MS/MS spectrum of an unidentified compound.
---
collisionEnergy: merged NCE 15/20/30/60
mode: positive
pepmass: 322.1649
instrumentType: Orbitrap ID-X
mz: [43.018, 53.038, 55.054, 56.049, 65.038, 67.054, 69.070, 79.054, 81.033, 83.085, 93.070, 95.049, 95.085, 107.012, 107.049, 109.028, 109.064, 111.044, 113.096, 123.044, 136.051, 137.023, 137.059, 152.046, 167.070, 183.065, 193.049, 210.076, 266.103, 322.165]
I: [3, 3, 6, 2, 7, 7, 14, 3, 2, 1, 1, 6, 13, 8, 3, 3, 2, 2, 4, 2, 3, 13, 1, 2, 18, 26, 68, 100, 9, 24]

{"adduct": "[M+H]+", "neutral_mass": "321.1576", "fragments": "210.076 C10H12NO4+; 193.049 C10H9O4+; 167.070 C9H11O3+", "formula": "C17H23NO5", "rdbe": "7", "smiles": "c12c(OC)cc(C(=O)NC3CCOC(C)(C)C3)cc1OCCO2"}
